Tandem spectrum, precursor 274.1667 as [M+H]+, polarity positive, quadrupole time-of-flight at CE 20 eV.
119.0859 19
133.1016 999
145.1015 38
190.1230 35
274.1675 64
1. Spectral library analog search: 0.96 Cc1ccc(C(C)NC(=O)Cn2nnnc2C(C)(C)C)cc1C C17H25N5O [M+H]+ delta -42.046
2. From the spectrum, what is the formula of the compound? C14H19N5O
3. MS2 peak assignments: 190.1230 C12H16NO+, 133.1016 C10H13+
4. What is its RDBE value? 8
5. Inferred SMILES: Cc1ccc(C(C)NC(=O)Cn2nnnc2C)cc1C
